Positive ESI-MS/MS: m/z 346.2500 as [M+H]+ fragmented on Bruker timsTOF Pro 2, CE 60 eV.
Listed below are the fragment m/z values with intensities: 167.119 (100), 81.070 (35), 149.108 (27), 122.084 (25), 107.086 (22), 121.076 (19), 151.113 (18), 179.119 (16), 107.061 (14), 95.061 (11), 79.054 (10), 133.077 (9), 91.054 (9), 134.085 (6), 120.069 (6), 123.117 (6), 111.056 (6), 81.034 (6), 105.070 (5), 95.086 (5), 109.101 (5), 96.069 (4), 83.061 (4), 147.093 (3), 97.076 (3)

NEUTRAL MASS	345.2416
FORMULA	C20H31N3O2
RDBE	7
SMILES	Cn1ccnc1C1OCCCC1CNC(=O)C=C1CCC(C)(C)CC1
